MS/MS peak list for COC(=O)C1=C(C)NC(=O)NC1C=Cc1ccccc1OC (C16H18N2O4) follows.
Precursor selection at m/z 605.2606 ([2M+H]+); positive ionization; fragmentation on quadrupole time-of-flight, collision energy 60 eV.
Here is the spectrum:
dominant [over 30%]: 228.1027, 169.0615, 137.0354, 145.0654, 200.1073
intermediate [5 to 30%]: 188.0739, 183.0825, 254.0834, 187.0749, 226.0867, 211.0766
Collision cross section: 240.5
